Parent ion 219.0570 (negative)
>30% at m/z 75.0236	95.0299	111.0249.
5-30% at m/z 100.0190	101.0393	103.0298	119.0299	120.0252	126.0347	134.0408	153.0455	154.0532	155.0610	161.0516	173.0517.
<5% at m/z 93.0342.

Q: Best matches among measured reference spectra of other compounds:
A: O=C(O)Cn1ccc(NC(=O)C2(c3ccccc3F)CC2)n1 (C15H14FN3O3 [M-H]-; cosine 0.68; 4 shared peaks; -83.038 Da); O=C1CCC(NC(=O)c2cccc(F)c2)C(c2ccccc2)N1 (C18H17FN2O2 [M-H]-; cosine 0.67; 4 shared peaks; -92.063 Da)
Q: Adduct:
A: [M-H]-
Q: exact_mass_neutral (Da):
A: 220.0648
Q: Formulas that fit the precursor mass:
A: C8H13ClF4 (+0.4 ppm), C6H10ClFN6 (+1.5 ppm), C11H9FN2O2 (-2.4 ppm), C14H8N2O (+2.8 ppm), C12H13O2P (-4.7 ppm)
Q: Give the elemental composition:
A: C11H9FN2O2
Q: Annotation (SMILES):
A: Cn1cncc1-c1cc(F)ccc1C(=O)O
Q: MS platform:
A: Orbitrap ID-X
Q: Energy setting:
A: 60% (normalized)
